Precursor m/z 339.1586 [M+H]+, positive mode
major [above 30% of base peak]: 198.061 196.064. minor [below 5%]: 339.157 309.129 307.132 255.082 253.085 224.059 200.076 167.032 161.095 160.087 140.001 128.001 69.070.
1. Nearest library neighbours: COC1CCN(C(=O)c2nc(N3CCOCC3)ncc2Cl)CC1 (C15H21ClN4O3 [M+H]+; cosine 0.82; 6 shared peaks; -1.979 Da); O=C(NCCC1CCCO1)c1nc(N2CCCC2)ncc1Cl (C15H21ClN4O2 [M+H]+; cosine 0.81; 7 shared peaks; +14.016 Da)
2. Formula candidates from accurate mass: C16H23ClN4O2 (+1.1 ppm), C12H24FN4O4P (-1.8 ppm), C14H19F5N4 (-4.9 ppm), C11H23ClF4N4O (+4.9 ppm), C19H27FS2 (-7.4 ppm); 53 CHNOPSFCl formulas within 10 ppm
3. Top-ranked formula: C16H23ClN4O2
4. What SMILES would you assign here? N1(c2ncc(Cl)c(C(=O)N3CCC(OC)CC3)n2)CCCCC1
5. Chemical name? 5-chloro-4-(4-methoxypiperidine-1-carbonyl)-2-(piperidin-1-yl)pyrimidine
6. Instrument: Bruker timsTOF Pro 2
7. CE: 40 eV
8. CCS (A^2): 179.0
